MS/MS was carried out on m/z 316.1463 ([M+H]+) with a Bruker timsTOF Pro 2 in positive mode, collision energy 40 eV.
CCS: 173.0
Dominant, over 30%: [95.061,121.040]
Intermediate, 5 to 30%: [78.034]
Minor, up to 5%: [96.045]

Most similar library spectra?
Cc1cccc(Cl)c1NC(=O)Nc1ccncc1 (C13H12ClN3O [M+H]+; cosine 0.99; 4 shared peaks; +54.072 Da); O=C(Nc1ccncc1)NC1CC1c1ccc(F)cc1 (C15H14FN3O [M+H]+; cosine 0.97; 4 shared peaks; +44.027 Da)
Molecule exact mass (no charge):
315.1383
Formulas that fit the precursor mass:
C17H18FN3O2 (+2.3 ppm), C9H25N5O3S2 (-2.7 ppm), C10H23F2N5S2 (+8.7 ppm); 34 CHNOPSFCl formulas within 10 ppm
Give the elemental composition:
C17H18FN3O2
Assign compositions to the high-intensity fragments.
78.034 C5H4N+
Write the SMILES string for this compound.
O=C(NCC1CCOC1c1ccc(F)cc1)Nc1ccncc1
